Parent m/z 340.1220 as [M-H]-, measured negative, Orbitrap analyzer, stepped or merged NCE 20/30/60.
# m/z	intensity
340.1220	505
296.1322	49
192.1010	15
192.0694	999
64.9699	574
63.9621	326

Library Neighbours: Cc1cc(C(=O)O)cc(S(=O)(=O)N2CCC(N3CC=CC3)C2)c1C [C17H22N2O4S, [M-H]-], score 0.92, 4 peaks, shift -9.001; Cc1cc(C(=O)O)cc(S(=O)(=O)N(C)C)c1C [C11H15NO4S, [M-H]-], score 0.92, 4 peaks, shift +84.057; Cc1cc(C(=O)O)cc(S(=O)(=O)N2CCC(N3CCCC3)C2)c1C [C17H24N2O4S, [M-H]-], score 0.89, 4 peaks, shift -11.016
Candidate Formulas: C19H20ClN3O (-0.6 ppm), C16H23NO5S (-1.2 ppm), C11H24ClN5O3S (+1.3 ppm); 25 CHNOPSFCl formulas within 5 ppm
Formula: C16H23NO5S
Precursor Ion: C16H22NO5S-
Smiles: Cc1cc(C(=O)O)cc(S(=O)(=O)N(C)CC2CCCOC2)c1C
